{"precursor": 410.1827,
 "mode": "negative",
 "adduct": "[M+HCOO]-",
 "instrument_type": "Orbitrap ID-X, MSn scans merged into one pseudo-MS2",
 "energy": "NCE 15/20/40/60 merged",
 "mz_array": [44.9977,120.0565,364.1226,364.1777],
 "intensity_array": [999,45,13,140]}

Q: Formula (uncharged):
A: C20H23N5O2
Q: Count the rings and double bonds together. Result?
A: 12
Q: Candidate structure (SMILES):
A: O=C(NC1CC1)c1ccc(C(=O)N2CCCN(c3cccnn3)CC2)cc1
